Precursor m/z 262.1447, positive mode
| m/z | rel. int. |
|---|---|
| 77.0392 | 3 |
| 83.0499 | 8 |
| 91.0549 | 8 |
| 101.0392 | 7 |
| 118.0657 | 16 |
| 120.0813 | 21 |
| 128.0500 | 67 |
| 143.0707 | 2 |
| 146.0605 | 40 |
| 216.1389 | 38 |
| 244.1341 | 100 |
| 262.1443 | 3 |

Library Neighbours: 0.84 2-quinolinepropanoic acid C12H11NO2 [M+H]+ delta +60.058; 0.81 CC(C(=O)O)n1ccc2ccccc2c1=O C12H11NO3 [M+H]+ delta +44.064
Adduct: [M+H]+
Candidate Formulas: C15H19NO3 (+3.6 ppm), C13H21F2NS (+4.4 ppm), C10H20ClN5O (+6.8 ppm), C10H19F4NO2 (+8.5 ppm), C12H23NO3S (-9.3 ppm); 10 CHNOPSFCl formulas within 10 ppm
Formula: C15H19NO3
Fragments: 244.1341 C15H18NO2+, 216.1389 C14H18NO+, 146.0605 C9H8NO+, 128.0500 C9H6N+, 120.0813 C8H10N+, 118.0657 C8H8N+, 91.0549 C7H7+, 83.0499 C5H7O+
Diagnostic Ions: 91.0549 = benzyl/tropylium; 77.0392 = phenyl
Smiles: C(C(=O)O)C(C)(C)CC(=O)N1CCc2ccccc21
Instrument: Bruker timsTOF Pro 2
Collision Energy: stepped 20/40/60 eV
